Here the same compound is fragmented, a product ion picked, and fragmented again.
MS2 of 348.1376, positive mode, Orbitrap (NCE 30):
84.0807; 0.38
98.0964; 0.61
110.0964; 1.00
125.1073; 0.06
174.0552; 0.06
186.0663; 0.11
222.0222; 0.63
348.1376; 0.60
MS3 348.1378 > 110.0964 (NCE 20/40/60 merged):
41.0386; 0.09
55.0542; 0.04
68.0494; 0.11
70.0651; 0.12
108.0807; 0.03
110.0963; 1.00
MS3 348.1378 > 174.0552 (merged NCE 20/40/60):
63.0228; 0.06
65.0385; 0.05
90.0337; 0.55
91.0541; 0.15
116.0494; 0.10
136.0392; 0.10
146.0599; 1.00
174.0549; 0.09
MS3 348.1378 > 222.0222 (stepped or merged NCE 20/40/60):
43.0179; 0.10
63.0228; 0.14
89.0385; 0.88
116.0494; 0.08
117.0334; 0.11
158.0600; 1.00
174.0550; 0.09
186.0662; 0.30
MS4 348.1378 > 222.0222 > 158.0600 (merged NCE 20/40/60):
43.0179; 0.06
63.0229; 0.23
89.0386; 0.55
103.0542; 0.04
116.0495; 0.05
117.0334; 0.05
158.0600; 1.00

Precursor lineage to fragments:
C17H22N3O3S+ -(C10H10N2O3S)-> C7H12N+
C17H22N3O3S+ -(C7H14N2)-> C10H8NO3S+ -(O2S)-> C10H8NO+
- Note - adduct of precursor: [M+H]+
- Molecular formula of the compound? C17H21N3O3S
- Molecular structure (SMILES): Cc1nc(-c2ccc(S(=O)(=O)N3CC(N4CCCC4)C3)cc2)co1
